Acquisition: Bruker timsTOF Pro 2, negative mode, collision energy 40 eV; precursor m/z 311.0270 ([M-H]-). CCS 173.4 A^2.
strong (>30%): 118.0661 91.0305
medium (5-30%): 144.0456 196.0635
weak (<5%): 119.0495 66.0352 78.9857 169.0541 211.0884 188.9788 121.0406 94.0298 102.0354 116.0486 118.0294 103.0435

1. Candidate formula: C13H13ClN2O3S
2. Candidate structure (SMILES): CS(=O)(=O)c1ccc(CNC(=O)c2ccc[nH]2)cc1Cl
